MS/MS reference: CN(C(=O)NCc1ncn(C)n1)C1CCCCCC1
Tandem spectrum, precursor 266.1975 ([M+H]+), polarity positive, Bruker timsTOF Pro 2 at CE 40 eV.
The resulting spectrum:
96.0558:1000 C4H6N3+
97.1017:675 C7H13+
113.0828:167 C4H9N4+
128.1433:35 C8H18N+
139.0617:91 C5H7N4O+
154.1233:20 C9H16NO+
Ion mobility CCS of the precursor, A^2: 165.2
